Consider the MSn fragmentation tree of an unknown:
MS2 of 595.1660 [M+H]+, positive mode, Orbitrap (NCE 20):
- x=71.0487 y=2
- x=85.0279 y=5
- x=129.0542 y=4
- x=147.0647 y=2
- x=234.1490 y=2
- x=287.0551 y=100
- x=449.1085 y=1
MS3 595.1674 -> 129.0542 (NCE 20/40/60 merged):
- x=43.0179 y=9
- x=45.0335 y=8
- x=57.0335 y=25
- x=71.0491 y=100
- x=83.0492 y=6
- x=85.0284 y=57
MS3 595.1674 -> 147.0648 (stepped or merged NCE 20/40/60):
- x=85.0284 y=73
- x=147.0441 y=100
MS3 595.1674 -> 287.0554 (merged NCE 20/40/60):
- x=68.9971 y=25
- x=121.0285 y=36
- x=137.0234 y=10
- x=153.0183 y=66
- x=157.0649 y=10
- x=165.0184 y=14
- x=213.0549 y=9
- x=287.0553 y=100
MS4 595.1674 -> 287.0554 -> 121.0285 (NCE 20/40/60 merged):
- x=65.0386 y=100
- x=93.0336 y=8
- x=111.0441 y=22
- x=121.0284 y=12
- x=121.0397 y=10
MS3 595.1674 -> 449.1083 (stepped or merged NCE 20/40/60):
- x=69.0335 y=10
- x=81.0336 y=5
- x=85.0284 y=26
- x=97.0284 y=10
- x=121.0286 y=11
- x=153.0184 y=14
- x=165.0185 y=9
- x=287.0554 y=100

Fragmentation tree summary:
C27H31O15+ -(C21H22O12)-> C6H9O3+
C27H31O15+ -(C21H20O11)-> C6H11O4+
C27H31O15+ -(C12H20O9)-> C15H11O6+ -(C8H6O4)-> C7H5O2+
C27H31O15+ -(C6H10O4)-> C21H21O11+
FORMULA: C27H30O15
NP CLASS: Shikimates and Phenylpropanoids > Flavonoids
SMILES: CC1OC(OC2C(Oc3c(-c4ccc(O)cc4)oc4cc(O)cc(O)c4c3=O)OC(CO)C(O)C2O)C(O)C(O)C1O
NAME: Kaempferol-3-glucorhamnoside
